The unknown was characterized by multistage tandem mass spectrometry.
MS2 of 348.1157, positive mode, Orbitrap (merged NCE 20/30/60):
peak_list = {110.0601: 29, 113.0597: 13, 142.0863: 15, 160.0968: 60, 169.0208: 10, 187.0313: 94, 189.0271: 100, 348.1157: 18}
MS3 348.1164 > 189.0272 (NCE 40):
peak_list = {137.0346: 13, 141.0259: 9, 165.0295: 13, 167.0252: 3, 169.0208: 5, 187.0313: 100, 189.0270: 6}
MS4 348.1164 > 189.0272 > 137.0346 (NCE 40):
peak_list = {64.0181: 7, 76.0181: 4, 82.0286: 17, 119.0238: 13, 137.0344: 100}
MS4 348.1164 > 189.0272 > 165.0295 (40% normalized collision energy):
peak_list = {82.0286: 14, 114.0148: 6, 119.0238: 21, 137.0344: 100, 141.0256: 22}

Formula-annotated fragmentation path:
C14H17F3N3O4+ -(C7H13NO3)-> C7H4F3N2O+
Anyone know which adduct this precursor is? [M+H]+. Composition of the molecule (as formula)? C14H16F3N3O4. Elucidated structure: FC(F)(F)c1ccc(NC(=O)N2CCC(COC)(C(=O)O)C2)cn1.
